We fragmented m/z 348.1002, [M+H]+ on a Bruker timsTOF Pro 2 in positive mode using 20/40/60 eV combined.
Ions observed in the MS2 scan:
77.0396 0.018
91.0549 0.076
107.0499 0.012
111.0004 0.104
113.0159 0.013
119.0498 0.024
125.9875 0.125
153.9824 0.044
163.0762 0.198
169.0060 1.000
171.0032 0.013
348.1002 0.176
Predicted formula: C18H18ClNO4. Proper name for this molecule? 5-chloro-N-[2-(2,3-dihydro-1,4-benzodioxin-6-yl)ethyl]-2-methoxybenzamide. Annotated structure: COc1ccc(Cl)cc1C(=O)NCCc1ccc2c(c1)OCCO2.
